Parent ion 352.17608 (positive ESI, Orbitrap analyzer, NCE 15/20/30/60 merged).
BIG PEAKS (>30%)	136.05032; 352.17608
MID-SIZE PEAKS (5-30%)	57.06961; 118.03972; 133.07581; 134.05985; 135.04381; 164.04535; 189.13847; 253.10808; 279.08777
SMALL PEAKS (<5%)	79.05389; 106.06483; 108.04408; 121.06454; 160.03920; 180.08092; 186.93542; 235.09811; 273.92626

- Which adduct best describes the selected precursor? [M+H]+
- Theoretical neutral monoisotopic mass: 351.1695
- Which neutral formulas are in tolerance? C14H21F4N5O (+1.7 ppm), C19H21N5O2 (-2.1 ppm), C13H27Cl2N7 (-4.8 ppm), C17H20F3N5 (+4.9 ppm); 21 CHNOPSFCl formulas within 5 ppm
- Formula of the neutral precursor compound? C19H21N5O2
- Molecular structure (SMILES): Cc1cc(C(=O)NCC(C)C)ccc1NC(=O)c1ccc2[nH]ncc2n1
